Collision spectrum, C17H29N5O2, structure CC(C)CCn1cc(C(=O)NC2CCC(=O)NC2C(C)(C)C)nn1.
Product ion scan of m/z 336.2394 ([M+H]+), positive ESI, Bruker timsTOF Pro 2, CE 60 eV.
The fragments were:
tall (30-100%):
98.0602 [C5H8NO+] / 84.0447 [C4H6NO+] / 71.0857 [C5H11+]
medium (5-30%):
95.0858 [C7H11+] / 67.0543 [C5H7+] / 109.1014 [C8H13+] / 98.0966 [C6H12N+] / 96.0807 [C6H10N+] / 80.0499 [C5H6N+] / 82.0284 [C4H4NO+] / 81.0703 [C6H9+] / 68.0505 [C4H6N+]
